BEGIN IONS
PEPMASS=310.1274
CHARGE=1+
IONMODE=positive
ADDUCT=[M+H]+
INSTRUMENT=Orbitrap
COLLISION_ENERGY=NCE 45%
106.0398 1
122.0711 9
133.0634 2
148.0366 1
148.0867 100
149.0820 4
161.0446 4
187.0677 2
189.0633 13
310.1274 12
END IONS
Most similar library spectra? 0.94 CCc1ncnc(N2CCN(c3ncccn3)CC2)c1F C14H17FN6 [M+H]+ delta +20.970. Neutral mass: 309.1201. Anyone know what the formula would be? C14H14F3N5. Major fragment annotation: 189.0633 C8H8F3N2+, 148.0867 C8H10N3+, 122.0711 C6H8N3+. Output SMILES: FC(F)(F)c1cc(N2CCN(c3ncccn3)CC2)ccn1.
